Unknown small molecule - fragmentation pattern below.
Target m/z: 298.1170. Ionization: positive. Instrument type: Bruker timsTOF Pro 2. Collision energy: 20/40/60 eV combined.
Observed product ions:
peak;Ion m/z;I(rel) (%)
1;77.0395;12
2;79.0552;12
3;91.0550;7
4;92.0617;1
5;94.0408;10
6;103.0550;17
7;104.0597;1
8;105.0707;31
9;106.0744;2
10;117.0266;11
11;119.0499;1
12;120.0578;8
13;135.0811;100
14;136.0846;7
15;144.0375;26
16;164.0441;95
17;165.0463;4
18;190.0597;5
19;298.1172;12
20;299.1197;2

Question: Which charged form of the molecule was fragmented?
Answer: [M+H]+
Question: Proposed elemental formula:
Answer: C14H14F3N3O
Question: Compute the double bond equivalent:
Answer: 8
Question: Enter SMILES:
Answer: O(C)c1cccc(C(C)Nc2nccc(C(F)(F)F)n2)c1
